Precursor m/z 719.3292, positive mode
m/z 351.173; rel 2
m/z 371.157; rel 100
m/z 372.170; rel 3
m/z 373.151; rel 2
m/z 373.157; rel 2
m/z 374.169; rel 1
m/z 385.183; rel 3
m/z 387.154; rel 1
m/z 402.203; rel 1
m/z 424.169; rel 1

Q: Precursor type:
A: [2M+Na]+
Q: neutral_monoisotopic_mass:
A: 348.1685
Q: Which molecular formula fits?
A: C18H24N2O5
Q: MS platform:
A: Bruker timsTOF Pro 2
Q: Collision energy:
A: 20 eV
Q: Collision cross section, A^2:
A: 260.4
